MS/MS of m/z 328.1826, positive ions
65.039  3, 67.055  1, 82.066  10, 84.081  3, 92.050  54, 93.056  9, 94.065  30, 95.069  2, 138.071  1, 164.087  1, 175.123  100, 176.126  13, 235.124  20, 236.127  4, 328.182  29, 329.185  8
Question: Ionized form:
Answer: [M+H]+
Question: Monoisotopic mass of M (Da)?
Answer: 327.1747
Question: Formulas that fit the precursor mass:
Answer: C16H23F2N3O2 (-1.6 ppm), C19H22FN3O (+1.9 ppm), C17H27FNO2P (-3.1 ppm), C15H31Cl2NO2 (+6.5 ppm), C9H26N7O4P (-9.4 ppm); 29 CHNOPSFCl formulas within 10 ppm
Question: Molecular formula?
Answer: C19H22FN3O
Question: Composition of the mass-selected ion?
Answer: C19H23FN3O+
Question: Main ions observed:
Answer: 235.124 C13H16FN2O+, 175.123 C11H15N2+, 94.065 C6H8N+, 92.050 C6H6N+, 82.066 C5H8N+, 65.039 C5H5+
Question: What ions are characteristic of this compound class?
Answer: 84.081 = tetrahydropyridinium (piperidine type)
Question: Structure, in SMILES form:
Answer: Cc1ccc(NC(=O)C2CCCCN2Cc2cccnc2)c(F)c1
Question: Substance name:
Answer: N-(2-fluoro-4-methylphenyl)-1-[(pyridin-3-yl)methyl]piperidine-2-carboxamide
Question: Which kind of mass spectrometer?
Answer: Bruker timsTOF Pro 2
Question: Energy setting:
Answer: 20/40/60 eV combined
Question: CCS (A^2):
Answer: 179.9
